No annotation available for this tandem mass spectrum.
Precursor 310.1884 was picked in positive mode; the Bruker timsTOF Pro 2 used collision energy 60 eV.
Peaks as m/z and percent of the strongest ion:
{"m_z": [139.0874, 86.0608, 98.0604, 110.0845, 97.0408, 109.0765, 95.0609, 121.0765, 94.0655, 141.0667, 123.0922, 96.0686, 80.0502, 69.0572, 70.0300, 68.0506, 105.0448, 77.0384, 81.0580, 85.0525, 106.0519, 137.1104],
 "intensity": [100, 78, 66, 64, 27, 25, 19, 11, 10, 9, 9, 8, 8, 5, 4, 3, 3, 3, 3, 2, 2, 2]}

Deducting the [M+H]+ adduct from the precursor gives 310.1884 - 1.0073 = 309.1811 Da.
Of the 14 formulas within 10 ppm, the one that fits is C14H23N5O3 (+3.3 ppm, RDBE 6).
The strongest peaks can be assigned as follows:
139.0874 C7H11N2O+, loss of C7H13N3O2
110.0845 C6H10N2+, loss of C8H14N3O3
98.0604 C5H8NO+, loss of C9H16N4O2
97.0408 C4H5N2O+, loss of C10H19N3O2
86.0608 C4H8NO+, loss of C10H16N4O2
The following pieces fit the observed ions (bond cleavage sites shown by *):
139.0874 *OCC(*)c1c(C)n[nH]c1C
110.0845 *C(*)c1c(C)n[nH]c1C
86.0608 *C1COCCN1*
The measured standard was 1-{3-[3-(3,5-dimethyl-1H-pyrazol-4-yl)morpholin-4-yl]-3-oxopropyl}-3-methylurea (C14H23N5O3), SMILES Cc1[nH]nc(C)c1C1COCCN1C(=O)CCNC(=O)NC.
Isomeric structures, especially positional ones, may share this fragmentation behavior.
